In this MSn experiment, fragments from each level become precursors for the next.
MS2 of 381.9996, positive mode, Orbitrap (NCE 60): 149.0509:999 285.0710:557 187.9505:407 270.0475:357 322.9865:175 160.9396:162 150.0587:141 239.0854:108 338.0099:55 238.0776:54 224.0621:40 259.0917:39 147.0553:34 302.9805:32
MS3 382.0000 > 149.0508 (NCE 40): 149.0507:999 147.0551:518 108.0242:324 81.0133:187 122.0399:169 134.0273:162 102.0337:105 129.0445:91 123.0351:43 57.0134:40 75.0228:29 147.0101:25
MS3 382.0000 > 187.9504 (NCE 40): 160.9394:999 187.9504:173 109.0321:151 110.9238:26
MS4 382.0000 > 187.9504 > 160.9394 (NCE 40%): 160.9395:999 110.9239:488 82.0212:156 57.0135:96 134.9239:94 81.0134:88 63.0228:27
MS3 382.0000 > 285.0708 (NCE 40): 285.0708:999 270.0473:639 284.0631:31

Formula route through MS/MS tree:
C15H11BrF2N3O2+ -(C7H5BrFNO2)-> C8H6FN2+
C15H11BrF2N3O2+ -(C9H7FN2O2)-> C6H4BrFN+ -(CHN)-> C5H3BrF+
C15H11BrF2N3O2+ -(BrH2O)-> C15H9F2N3O+
Which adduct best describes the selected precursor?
[M+H]+
What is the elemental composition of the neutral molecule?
C15H10BrF2N3O2
Putative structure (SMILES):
Cn1cnc2c(F)c(Nc3ccc(Br)cc3F)c(C(=O)O)cc21
